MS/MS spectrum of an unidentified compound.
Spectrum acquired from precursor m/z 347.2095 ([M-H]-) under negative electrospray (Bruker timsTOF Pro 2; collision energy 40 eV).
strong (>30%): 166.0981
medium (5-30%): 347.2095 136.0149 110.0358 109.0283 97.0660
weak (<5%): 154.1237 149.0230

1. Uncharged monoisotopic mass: 348.2161
2. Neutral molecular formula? C18H28N4O3
3. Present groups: alcohol, urea, piperidine, pyrimidine
4. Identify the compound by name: 4-cyclobutyl-4-hydroxy-N-[6-(2-methylpropoxy)pyrimidin-4-yl]piperidine-1-carboxamide
5. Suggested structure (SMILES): CC(C)COc1cc(NC(=O)N2CCC(O)(C3CCC3)CC2)ncn1
